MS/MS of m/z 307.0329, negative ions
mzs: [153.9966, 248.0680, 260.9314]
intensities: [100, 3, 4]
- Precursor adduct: [M-H]-
- What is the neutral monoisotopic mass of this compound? 308.0402
- Formula: C12H12N4O2S2
- What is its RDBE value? 9
- What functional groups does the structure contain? nitro; thioether; benzene ring
- In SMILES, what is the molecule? C=CCn1c(CSc2ccccc2[N+](=O)[O-])n[nH]c1=S
- Instrument: Orbitrap ID-X
- Collision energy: NCE 20
